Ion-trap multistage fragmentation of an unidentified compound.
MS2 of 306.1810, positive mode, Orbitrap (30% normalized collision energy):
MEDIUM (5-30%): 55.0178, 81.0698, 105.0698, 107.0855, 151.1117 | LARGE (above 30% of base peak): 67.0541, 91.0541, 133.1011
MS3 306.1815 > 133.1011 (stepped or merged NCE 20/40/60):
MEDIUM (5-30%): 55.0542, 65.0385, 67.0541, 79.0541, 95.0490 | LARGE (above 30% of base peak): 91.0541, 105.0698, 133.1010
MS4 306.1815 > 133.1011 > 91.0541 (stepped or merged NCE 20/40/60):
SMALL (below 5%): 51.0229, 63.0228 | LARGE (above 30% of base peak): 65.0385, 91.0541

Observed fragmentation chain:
C16H24N3O3+ -(C6H11N3O3)-> C10H13+ -(C3H6)-> C7H7+
1. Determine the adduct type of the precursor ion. [M+H]+
2. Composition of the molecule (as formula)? C16H23N3O3
3. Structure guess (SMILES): O=c1ccn(CCNC(=O)C2CC2C2CCCCC2)c(=O)[nH]1
